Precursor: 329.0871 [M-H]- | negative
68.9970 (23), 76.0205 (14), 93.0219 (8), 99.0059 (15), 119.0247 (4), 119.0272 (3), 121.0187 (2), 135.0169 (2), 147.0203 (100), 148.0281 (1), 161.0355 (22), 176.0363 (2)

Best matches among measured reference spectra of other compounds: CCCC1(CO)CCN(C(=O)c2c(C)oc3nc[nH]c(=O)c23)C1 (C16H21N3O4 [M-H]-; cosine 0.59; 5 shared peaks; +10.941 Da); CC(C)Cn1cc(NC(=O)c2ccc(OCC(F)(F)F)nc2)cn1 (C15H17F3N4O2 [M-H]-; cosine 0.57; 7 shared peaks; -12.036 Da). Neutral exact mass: 330.0940. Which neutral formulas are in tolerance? C13H13F3N4O3 (+1.2 ppm), C8H14ClF3N8O (+3.8 ppm), C13H22ClF2O3P (-5.9 ppm), C10H14N6O7 (+6.0 ppm), C21H12F2N2 (-7.5 ppm); 76 CHNOPSFCl formulas within 10 ppm. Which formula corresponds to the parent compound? C13H13F3N4O3. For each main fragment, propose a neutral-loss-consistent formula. 161.0355 C8H5N2O2-; 147.0203 C7H3N2O2-; 99.0059 C2H2F3O-. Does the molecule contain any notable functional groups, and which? amide; pyridine; trifluoromethyl. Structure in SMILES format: Cc1noc(C(C)NC(=O)c2ccc(OCC(F)(F)F)nc2)n1. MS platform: Bruker timsTOF Pro 2. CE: 60 eV. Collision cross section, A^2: 179.1.
